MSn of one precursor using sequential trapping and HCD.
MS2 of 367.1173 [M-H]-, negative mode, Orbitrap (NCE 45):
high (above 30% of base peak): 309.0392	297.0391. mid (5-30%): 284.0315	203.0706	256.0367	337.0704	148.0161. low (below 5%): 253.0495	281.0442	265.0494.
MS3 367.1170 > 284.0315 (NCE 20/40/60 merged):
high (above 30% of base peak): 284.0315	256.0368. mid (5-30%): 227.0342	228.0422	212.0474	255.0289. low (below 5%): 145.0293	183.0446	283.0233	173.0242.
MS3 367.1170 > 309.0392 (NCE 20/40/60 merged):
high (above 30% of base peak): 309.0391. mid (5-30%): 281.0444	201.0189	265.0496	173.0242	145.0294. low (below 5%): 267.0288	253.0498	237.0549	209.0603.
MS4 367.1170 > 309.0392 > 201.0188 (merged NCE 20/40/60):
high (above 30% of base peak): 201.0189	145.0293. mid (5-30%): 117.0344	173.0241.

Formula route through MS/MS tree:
C21H19O6- -(C6H11)-> C15H8O6-
C21H19O6- -(C4H10)-> C17H9O6- -(C6H4O2)-> C11H5O4-
{"formula": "C21H20O6", "name": "Glycycoumarin", "smiles": "Oc1cc(O)ccc1-c1cc2c(OC)c(CC=C(C)C)c(O)cc2oc1=O"}
